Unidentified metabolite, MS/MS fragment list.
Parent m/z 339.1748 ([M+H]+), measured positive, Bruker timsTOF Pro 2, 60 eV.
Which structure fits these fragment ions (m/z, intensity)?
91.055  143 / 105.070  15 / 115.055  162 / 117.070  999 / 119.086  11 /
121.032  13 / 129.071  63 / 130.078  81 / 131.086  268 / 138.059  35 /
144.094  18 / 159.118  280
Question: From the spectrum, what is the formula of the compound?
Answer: C17H26N2O3S
Question: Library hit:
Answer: 3-[2-(ethanesulfonyl)ethyl]-1-[1-(5,6,7,8-tetrahydronaphthalen-2-yl)ethyl]urea
Question: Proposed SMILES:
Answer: CCS(=O)(=O)CCNC(=O)NC(C)c1ccc2c(c1)CCCC2
